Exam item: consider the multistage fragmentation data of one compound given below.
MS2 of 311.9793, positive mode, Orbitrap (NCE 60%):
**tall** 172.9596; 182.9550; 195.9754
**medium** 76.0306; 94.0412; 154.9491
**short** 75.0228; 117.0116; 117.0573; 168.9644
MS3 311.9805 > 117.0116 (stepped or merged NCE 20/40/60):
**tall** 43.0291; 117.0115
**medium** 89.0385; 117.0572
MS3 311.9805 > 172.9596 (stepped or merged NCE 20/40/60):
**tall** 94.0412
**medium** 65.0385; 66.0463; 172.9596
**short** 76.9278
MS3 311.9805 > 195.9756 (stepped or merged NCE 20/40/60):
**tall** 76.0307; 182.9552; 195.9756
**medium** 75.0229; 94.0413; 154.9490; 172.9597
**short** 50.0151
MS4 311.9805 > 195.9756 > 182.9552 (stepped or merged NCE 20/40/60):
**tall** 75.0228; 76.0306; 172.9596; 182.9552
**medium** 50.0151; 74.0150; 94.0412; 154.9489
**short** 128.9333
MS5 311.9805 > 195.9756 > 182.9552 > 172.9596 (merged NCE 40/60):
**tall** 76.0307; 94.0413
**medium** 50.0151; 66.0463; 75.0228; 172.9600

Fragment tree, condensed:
C11H11BrN3OS+ -(C8H6BrN)-> C3H5N2OS+
C11H11BrN3OS+ -(C3H4N2OS)-> C8H7BrN+
1. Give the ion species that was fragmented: [M+H]+
2. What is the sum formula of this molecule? C11H10BrN3OS
3. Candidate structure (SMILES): CC(=NNC1=NC(=O)CS1)c1ccc(Br)cc1
